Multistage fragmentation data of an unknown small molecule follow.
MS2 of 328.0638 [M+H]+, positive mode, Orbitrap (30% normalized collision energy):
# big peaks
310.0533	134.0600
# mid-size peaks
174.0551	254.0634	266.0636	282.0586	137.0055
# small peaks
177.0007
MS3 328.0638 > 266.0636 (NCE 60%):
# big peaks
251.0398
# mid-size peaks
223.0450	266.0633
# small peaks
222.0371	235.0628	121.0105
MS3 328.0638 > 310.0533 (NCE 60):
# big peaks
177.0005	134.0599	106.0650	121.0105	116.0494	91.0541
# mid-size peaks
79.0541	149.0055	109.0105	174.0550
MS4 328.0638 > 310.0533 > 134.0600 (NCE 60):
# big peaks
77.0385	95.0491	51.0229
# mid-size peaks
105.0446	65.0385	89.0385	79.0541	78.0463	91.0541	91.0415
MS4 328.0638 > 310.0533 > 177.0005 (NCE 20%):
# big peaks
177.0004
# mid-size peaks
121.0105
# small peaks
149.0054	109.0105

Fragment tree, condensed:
C17H14NO4S+ -(CH2O3)-> C16H12NOS+
C17H14NO4S+ -(H2O)-> C17H12NO3S+ -(C9H4O2S)-> C8H8NO+
C17H14NO4S+ -(H2O)-> C17H12NO3S+ -(C8H7NO)-> C9H5O2S+
- Best-fit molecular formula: C17H13NO4S
- Structure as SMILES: Cn1c(=O)c(Sc2ccccc2C(=O)O)c(O)c2ccccc21
- Library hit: 2-[(1,2-Dihydro-4-hydroxy-1-methyl-2-oxo-3-quinolinyl)thio]benzoic acid
